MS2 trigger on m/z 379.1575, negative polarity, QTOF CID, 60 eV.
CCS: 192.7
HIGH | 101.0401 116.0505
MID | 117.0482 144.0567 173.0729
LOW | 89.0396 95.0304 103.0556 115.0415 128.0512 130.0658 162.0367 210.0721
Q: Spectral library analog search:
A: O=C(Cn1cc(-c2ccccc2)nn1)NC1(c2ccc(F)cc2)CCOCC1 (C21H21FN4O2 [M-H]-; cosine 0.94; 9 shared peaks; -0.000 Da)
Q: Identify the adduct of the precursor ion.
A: [M-H]-
Q: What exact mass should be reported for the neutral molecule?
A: 380.1649
Q: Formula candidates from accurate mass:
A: C21H21FN4O2 (-0.2 ppm), C20H26ClFN2O2 (-5.0 ppm), C12H28F3N4O2PS (+6.6 ppm); 93 CHNOPSFCl formulas within 10 ppm
Q: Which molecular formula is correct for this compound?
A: C21H21FN4O2
Q: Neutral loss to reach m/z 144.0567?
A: C13H14FNO2
Q: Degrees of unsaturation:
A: 13
Q: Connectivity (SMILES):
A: c1(C2(NC(=O)Cn3cc(-c4ccccc4)nn3)CCOCC2)cccc(F)c1
